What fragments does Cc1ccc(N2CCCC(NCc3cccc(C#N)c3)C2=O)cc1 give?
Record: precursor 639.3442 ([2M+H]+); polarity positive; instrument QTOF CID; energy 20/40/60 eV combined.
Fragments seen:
mz,intensity,formula
116.0500,21,C8H6N+
160.1131,333,C11H14N+
185.1081,252,C12H13N2+
302.1658,52,C20H20N3+
320.1766,999,C20H22N3O+
